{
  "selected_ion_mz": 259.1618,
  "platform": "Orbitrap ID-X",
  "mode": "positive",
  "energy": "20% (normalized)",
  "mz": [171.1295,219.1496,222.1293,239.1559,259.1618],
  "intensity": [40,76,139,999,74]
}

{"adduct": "[M+H]+", "formula": "C13H20F2N2O", "smiles": "CC(F)(F)C1(C(=O)N2CC3CCCC3(N)C2)CC1"}
